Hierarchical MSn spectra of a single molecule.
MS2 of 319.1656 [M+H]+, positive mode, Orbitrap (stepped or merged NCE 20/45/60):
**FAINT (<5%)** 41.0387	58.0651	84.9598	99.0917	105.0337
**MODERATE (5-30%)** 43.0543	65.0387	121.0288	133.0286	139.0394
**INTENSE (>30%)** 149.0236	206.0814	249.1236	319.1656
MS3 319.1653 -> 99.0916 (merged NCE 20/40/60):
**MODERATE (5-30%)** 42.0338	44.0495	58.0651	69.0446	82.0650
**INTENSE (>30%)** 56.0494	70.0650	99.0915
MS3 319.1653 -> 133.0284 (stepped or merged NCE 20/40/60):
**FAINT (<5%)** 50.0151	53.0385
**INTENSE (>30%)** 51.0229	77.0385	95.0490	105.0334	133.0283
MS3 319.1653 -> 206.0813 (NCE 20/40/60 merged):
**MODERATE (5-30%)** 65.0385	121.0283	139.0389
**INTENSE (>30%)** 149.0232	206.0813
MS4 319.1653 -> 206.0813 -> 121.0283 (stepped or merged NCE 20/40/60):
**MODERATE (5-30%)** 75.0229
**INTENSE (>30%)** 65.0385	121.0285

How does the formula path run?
C17H23N2O4+ -(C12H12O4)-> C5H11N2+
C17H23N2O4+ -(C9H18N2O2)-> C8H5O2+
C17H23N2O4+ -(C6H11NO)-> C11H12NO3+ -(C4H7NO)-> C7H5O2+
FORMULA: C17H22N2O4
SMILES: CC(C)C(=O)N1CCCN(C(=O)c2cccc(C(=O)O)c2)CC1
NAME: 3-[4-(2-methylpropanoyl)-1,4-diazepane-1-carbonyl]benzoic acid
